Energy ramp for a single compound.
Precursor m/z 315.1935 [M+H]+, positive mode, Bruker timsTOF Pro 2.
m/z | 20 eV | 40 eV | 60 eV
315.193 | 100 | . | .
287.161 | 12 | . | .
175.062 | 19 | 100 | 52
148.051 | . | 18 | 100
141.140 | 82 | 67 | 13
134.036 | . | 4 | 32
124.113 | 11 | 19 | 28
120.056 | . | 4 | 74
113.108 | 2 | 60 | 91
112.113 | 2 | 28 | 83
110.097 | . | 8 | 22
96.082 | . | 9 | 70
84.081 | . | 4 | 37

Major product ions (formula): 287.161 C14H19N6O+; 175.062 C8H7N4O+; 141.140 C8H17N2+; 134.036 C6H4N3O+; 124.113 C8H14N+; 120.056 C6H6N3+; 113.108 C6H13N2+; 112.113 C7H14N+. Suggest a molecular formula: C16H22N6O. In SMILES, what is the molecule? CN1CCCC2C1CCN2C(=O)c1c[nH]nc1-c1cnn(C)c1.
